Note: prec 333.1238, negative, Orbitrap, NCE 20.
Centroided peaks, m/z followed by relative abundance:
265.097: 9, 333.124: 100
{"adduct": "[M-H]-", "formula": "C20H18N2O3", "precursor_ion": "C20H17N2O3-", "fragments": "265.097 C16H13N2O2-", "groups": "amide; benzene ring; furan", "smiles": "Cc1cc(C)cc(NC(=O)c2ccc(NC(=O)c3ccco3)cc2)c1", "name": "N-{4-[(3,5-dimethylanilino)carbonyl]phenyl}-2-furamide"}
